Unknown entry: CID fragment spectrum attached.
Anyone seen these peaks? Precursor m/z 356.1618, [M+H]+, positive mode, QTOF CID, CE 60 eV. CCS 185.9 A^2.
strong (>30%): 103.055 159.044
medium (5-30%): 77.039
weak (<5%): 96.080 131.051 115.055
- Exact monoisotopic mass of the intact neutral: 355.1532
- Elemental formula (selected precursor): C19H22N3O4+
- Exercise: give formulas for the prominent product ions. 159.044 C10H7O2+; 103.055 C8H7+; 77.039 C6H5+
- Elemental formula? C19H21N3O4
- Name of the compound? 3-[(3-methyl-1,2,4-oxadiazol-5-yl)methyl]-1-(7-methyl-1-benzofuran-2-carbonyl)piperidin-3-ol
- Top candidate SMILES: Cc1noc(CC2(O)CCCN(C(=O)c3cc4cccc(C)c4o3)C2)n1
